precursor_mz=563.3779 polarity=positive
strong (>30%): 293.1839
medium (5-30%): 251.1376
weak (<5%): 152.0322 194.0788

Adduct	[2M+Na]+
Formula	C14H26N2O3
Precursor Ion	C28H52N4NaO6+
Fragments	293.1839 C14H26N2NaO3+, 251.1376 C11H20N2NaO3+, 152.0322 C5H7NNaO3+
Smiles	CC1CCCN(C(=O)NCCCC(=O)OC(C)C)C1
Instrument	Bruker timsTOF Pro 2
Collision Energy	20/40/60 eV combined
Ccs	238.0
